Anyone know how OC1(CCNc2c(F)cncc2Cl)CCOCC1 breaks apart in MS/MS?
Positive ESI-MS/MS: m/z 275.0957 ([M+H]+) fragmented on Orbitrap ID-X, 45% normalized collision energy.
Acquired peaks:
159.012; 100 | 147.012; 15 | 81.070; 10 | 227.075; 3
